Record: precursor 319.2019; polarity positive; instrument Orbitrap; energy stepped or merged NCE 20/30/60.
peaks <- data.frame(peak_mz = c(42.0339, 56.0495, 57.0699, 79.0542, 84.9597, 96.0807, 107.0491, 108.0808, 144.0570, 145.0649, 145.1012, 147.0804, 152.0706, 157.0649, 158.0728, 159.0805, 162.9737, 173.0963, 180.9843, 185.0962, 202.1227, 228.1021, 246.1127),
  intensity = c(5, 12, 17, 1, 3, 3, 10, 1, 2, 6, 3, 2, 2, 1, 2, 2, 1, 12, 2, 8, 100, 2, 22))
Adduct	[M+H]+
Formula	C18H26N2O3
Smiles	CC(C)(C)OC(=O)N1CCC2(CC1)CC(N)c1ccccc1O2
